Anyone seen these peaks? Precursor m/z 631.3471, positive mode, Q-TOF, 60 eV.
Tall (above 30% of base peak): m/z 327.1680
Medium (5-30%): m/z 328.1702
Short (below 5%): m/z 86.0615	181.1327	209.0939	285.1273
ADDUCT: [2M+Na]+
NEUTRAL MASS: 304.1787
FORMULA: C17H24N2O3
SMILES: Cc1ccc(C2COCCN2C(=O)NC2CC2C2CCC2)o1
